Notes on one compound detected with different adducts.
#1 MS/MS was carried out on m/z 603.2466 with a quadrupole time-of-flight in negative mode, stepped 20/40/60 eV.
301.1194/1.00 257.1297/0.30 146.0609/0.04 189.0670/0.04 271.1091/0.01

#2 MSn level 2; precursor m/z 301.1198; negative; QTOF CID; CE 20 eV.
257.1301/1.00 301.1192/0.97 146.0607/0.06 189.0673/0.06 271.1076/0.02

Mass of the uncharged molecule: 302.1269 from 603.2466 as [2M-H]-, 302.1271 from 301.1198 as [M-H]-.
1. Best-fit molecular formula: C16H18N2O4
2. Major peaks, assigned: from the [M-H]- precursor, 257.1301 C15H17N2O2-; 189.0673 C10H9N2O2-; 146.0607 C9H8NO-
3. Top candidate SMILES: CC1(C(=O)O)CCN(C(=O)c2ccc3c(c2)CCC(=O)N3)C1
